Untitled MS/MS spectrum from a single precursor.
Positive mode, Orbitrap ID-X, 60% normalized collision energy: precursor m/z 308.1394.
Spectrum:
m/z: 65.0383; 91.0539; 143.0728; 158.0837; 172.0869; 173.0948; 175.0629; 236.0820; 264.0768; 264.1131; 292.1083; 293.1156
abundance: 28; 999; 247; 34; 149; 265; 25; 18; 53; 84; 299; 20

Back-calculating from [M+H]+, 308.1394 - 1.0073 yields a neutral mass of 307.1321 Da.
Mass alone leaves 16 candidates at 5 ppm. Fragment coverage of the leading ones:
C18H17N3O2 +0.2 ppm, 100%
C9H19FN7O2P -0.2 ppm, 100%
C8H15F2N9O2 +1.5 ppm, 100%
Tie-break: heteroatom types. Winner C18H17N3O2 (+0.2 ppm, RDBE 12); runner-up C8H15F2N9O2 needs more element kinds.
Consistent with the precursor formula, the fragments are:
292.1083 C17H14N3O2+, loss of CH4
264.1131 C16H14N3O+, loss of C2H4O
173.0948 C10H11N3+, loss of C8H7O2
172.0869 C10H10N3+, loss of C8H8O2
158.0837 C10H10N2+, loss of C8H8NO2
143.0728 C10H9N+, loss of C8H9N2O2
91.0539 C7H7+, loss of C11H11N3O2; benzyl/tropylium
Interpreted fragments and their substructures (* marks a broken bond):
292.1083 *c1cc(NNC(=O)OCc2ccccc2)c2ccccc2n1
173.0948 *NNc1cc(C)nc2ccccc12
172.0869 *NNc1cc(C)nc2ccccc12
158.0837 *Nc1cc(C)nc2ccccc12
The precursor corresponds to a C18H17N3O2 species with structure Cc1cc(NNC(=O)OCc2ccccc2)c2ccccc2n1.
